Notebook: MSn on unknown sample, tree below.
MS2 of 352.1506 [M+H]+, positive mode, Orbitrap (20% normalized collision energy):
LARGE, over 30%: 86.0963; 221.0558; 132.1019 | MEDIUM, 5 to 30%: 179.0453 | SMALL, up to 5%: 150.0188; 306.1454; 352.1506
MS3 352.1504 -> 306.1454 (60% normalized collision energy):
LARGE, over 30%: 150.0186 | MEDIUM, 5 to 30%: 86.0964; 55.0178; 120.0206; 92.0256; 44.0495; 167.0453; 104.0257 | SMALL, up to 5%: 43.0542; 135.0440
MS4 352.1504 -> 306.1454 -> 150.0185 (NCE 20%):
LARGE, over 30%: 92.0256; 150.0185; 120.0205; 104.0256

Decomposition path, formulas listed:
C16H22N3O6+ -(CH2O2)-> C15H20N3O4+ -(C8H16N2O)-> C7H4NO3+
Formula	C16H21N3O6
Smiles	N(CCC(=O)NC(CC(C)C)C(=O)O)C(=O)c1ccc([N+](=O)[O-])cc1
